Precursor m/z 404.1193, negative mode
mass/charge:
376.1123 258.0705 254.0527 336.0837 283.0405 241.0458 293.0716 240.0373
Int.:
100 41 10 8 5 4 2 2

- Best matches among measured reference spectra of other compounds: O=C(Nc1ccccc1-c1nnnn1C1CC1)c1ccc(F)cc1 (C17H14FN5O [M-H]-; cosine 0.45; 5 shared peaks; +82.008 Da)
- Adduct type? [M-H]-
- Formulas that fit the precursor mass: C10H24FN7O5S2 (+0.3 ppm), C21H19N5O2S (+1.6 ppm), C15H19ClF3N7O (-6.4 ppm), C14H20FN5O8 (-7.4 ppm), C17H23Cl2F2N5 (-8.1 ppm); 150 CHNOPSFCl formulas within 10 ppm
- From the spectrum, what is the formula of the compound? C21H19N5O2S
- Write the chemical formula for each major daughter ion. 376.1123 C21H18N3O2S-, 258.0705 C13H12N3OS-, 254.0527 C12H8N5S-
- Predicted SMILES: C#CCCC1(CCNC(=O)c2cnc3sc(Cc4ccccc4)cn3c2=O)N=N1
- Identify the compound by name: 2-benzyl-N-{2-[3-(but-3-yn-1-yl)-3H-diazirin-3-yl]ethyl}-5-oxo-5H-[1,3]thiazolo[3,2-a]pyrimidine-6-carboxamide
- Which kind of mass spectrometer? Bruker timsTOF Pro 2
- CE: 20 eV
- CCS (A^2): 202.0
